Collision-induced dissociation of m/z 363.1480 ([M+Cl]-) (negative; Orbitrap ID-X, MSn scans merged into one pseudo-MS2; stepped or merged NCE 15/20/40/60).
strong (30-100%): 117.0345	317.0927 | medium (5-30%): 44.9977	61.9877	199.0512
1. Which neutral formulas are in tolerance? C19H24N2O3 (-0.3 ppm), C17H26F2N2S (+0.4 ppm), C10H26FN6O3P (-0.6 ppm), C13H25N6O2P (+2.9 ppm); 17 CHNOPSFCl formulas within 5 ppm
2. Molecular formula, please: C19H24N2O3
3. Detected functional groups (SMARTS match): amide, benzene ring
4. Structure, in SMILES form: CC(C)CC(C(=O)Nc1ccc2c(c1)OCCCO2)n1cccc1
